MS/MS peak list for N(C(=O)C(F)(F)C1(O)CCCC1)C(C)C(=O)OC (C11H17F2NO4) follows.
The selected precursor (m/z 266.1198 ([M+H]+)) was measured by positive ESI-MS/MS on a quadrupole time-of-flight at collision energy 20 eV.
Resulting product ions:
97.0456 3%; 117.0517 7% (C6H7F2+); 125.0406 29%; 125.0769 2%; 140.0881 4%; 145.0832 19%; 148.0766 2% (C6H11FNO2+); 160.0942 3% (C8H12F2N+); 168.0828 81% (C6H12F2NO2+); 180.1031 2%; 188.0890 100% (C9H12F2NO+); 196.0780 3% (C7H12F2NO3+); 206.0997 27% (C9H14F2NO2+); 216.0836 6% (C10H12F2NO2+); 228.1040 60%; 248.1100 9% (C11H16F2NO3+); 266.1208 2% (C11H18F2NO4+)
CCS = 153.6
